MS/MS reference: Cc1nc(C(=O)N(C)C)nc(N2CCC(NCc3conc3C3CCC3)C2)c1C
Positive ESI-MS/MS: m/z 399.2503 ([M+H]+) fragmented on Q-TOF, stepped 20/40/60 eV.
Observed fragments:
#1 [134.0719, 34] <C7H8N3+>
#2 [146.0720, 29] <C8H8N3+>
#3 [157.0762, 25] <C10H9N2+>
#4 [162.0938, 23]
#5 [163.0985, 247] <C8H11N4+>
#6 [174.1032, 87] <C10H12N3+>
#7 [175.1012, 32]
#8 [191.1299, 101] <C10H15N4+>
#9 [207.1246, 28] <C10H15N4O+>
#10 [219.1247, 81] <C11H15N4O+>
#11 [235.1452, 28]
#12 [236.1504, 27] <C11H18N5O+>
#13 [247.1560, 113] <C13H19N4O+>
#14 [264.1825, 637] <C13H22N5O+>
#15 [371.2192, 40] <C19H27N6O2+>
#16 [399.2507, 999] <C21H31N6O2+>
CCS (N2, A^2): 188.5
